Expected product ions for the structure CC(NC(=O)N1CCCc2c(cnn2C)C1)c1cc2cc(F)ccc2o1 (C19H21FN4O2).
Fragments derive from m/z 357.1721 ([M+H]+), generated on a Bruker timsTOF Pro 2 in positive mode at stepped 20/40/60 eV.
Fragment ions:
M/Z = 357.173, 163.056, 109.076, 152.119, 135.061, 115.054, 178.098, 133.045, 195.125, 109.045, 123.092, 221.140, 95.060, 145.045, 135.092
int = 100, 77, 48, 31, 21, 17, 17, 8, 7, 6, 5, 4, 4, 3, 2
ion = C19H22FN4O2+, C10H8FO+, C6H9N2+, C8H14N3+, C9H8F+, C9H7+, C9H12N3O+, C9H6F+, C9H15N4O+, C7H6F+, C7H11N2+, -, C5H7N2+, C10H6F+, C8H11N2+
